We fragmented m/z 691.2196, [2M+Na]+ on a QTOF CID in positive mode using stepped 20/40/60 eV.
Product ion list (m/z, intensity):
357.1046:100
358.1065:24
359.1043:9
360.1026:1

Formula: C17H19FN2O2S
